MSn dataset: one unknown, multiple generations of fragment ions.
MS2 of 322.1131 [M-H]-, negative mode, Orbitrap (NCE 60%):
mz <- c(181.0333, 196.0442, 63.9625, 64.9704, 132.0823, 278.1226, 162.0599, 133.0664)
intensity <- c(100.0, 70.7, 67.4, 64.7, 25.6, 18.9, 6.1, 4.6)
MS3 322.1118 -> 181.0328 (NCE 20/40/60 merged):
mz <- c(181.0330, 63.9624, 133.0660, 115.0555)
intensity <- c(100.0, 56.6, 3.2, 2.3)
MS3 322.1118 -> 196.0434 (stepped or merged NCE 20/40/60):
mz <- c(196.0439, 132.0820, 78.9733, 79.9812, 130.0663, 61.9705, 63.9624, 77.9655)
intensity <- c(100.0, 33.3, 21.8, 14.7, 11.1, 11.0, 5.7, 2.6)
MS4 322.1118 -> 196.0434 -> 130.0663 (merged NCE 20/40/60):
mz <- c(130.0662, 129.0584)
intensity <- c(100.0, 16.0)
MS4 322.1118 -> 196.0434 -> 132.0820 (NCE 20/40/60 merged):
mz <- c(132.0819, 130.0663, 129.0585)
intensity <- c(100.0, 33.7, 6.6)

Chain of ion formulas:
C16H20NO4S- -(C7H11NO2)-> C9H9O2S-
C16H20NO4S- -(C7H10O2)-> C9H10NO2S-
{"formula": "C16H21NO4S", "smiles": "O=C(O)CC1CCCCN1S(=O)(=O)c1ccc2c(c1)CCC2"}
